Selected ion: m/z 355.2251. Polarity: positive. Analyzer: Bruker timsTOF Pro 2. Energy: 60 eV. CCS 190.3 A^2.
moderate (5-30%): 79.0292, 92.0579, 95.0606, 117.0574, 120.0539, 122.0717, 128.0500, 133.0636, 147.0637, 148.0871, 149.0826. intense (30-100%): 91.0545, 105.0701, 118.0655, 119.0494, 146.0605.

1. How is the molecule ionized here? [M+H]+
2. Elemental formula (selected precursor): C19H27N6O+
3. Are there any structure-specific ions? 91.0545 = benzyl/tropylium
4. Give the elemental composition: C19H26N6O
5. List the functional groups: tertiary amine, aniline nitrogen, urea, benzene ring, piperazine, pyrimidine
6. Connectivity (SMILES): c1cnc(N2CCN(C(=O)NCc3ccccc3CN(C)C)CC2)nc1
7. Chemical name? N-({2-[(dimethylamino)methyl]phenyl}methyl)-4-(pyrimidin-2-yl)piperazine-1-carboxamide
